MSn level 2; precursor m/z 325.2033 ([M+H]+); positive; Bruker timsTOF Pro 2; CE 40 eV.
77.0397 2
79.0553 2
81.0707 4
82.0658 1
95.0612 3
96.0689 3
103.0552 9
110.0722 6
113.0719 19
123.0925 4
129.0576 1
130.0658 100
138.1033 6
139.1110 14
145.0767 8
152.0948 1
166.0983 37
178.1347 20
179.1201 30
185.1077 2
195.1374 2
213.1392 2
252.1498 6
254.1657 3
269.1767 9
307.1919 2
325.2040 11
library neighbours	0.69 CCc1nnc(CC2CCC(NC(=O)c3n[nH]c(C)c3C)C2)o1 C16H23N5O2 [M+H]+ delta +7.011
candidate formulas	C16H33FOS2 (+1.0 ppm), C19H24N4O (+3.1 ppm), C15H30ClFN2O2 (-6.0 ppm), C18H28O5 (+7.2 ppm); 23 CHNOPSFCl formulas within 10 ppm
formula	C19H24N4O
smiles	CCc1nnc(CC2CCC(NCc3ccc(C#N)c(C)c3)C2)o1
name	4-({[(1S,3R)-3-[(5-ethyl-1,3,4-oxadiazol-2-yl)methyl]cyclopentyl]amino}methyl)-2-methylbenzonitrile
